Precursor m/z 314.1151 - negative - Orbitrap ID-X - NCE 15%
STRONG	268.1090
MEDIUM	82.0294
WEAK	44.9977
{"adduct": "[M+HCOO]-", "candidate_formulas": "C8H15N9S (-0.8 ppm), C15H15N3O2 (+1.7 ppm), C9H21Cl2N5 (-1.9 ppm), C12H16FN3O3 (-2.5 ppm), C12H19ClF3N (+4.0 ppm); 10 CHNOPSFCl formulas within 5 ppm", "formula": "C15H15N3O2", "fragments": "268.1090 C15H14N3O2-; 82.0294 C4H4NO-", "smiles": "Cc1ccc2[nH]c(C(=O)NCc3cc(C)on3)cc2c1"}
